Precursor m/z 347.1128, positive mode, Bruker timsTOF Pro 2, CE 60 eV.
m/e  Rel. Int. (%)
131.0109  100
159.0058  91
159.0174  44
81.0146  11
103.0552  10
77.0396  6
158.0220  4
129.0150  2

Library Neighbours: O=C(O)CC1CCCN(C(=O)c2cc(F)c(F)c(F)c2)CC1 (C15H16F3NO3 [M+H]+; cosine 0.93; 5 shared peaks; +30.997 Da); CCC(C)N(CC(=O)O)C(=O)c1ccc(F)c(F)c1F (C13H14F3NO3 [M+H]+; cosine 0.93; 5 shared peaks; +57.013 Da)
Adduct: [M+H]+
Neutral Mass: 346.1041
Candidate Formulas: C19H14N4O3 (-3.1 ppm), C11H16ClFN8O2 (-3.9 ppm), C17H13F3N4O (+4.0 ppm), C9H23N4O6PS (-6.0 ppm); 92 CHNOPSFCl formulas within 10 ppm
Formula: C17H13F3N4O
Fragments: 159.0058 C7H2F3O+; 158.0220 C7H3F3N+; 131.0109 C6H2F3+
Rdbe: 12
Smiles: c1(F)c(F)cc(C(=O)NC(Cn2cncn2)c2ccccc2)cc1F
Name: 3,4,5-trifluoro-N-[1-phenyl-2-(1H-1,2,4-triazol-1-yl)ethyl]benzamide
